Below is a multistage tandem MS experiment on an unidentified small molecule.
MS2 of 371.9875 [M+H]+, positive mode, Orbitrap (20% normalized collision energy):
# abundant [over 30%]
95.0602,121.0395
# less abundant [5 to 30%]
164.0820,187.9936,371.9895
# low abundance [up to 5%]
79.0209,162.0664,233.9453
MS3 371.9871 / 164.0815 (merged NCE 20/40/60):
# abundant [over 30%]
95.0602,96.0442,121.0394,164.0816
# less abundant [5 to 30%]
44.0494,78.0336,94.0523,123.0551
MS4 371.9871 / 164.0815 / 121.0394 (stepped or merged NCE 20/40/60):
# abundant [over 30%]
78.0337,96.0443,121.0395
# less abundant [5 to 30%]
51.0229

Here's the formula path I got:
C13H11ClN3O4S2+, minus C5HClO3S2 gives C8H10N3O+, minus C2H5N gives C6H5N2O+
Question: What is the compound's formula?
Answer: C13H10ClN3O4S2
Question: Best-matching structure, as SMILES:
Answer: CN1C(C(=O)Nc2ccccn2)=C(O)c2sc(Cl)cc2S1(=O)=O
Question: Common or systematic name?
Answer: Lornoxicam
